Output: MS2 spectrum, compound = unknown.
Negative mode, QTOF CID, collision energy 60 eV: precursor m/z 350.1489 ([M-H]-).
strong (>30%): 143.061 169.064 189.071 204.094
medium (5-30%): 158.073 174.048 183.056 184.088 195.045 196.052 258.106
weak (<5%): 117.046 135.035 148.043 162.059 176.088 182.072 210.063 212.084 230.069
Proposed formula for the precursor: C18H19F3N3O-
Main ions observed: 258.106 C14H13FN3O-, 204.094 C11H11FN3-, 196.052 C11H6N3O-, 184.088 C11H10N3-, 176.088 C11H11FN-
Assign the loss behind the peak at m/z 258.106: C4H6F2
Formula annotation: C18H20F3N3O
Compound: N-[4-(3,5-dimethyl-1H-pyrazol-1-yl)-3-fluorophenyl]-4,4-difluorocyclohexane-1-carboxamide
Putative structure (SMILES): Cc1cc(C)n(-c2ccc(NC(=O)C3CCC(F)(F)CC3)cc2F)n1
